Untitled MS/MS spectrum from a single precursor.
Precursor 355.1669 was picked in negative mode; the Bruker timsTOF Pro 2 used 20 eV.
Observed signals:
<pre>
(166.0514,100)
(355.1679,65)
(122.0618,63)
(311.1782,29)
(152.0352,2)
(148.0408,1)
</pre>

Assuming [M-H]-, subtracting the adduct gives 355.1669 + 1.0073 = 356.1742 Da for the neutral.
The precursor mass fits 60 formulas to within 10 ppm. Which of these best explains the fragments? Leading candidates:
C13H24N8O2S -0.3 ppm, 100%
C20H24N2O4 +1.6 ppm, 100%
C17H25FN2O5 -1.6 ppm, 100%
C15H25ClN6O2 +4.0 ppm, 100%
Tied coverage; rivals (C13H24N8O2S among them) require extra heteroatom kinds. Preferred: C20H24N2O4, +1.6 ppm, RDBE 10.
Can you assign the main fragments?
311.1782 C19H23N2O2-, loss of carbon dioxide (CO2)
166.0514 C8H8NO3-, loss of C12H15NO
122.0618 C7H8NO-, loss of C13H15NO3
Solution: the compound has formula C20H24N2O4 and SMILES Cc1cc(C)c(CCNC(=O)COC(=O)c2ccc(C)[nH]c2=O)c(C)c1.
